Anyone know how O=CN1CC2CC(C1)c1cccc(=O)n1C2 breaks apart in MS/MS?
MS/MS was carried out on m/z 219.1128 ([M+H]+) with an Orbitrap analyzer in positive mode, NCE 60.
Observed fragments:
over 30%: 44.0494; 148.0755; 160.0756. 5 to 30%: 219.1131; 162.0913; 146.0599; 122.0598; 132.0806.
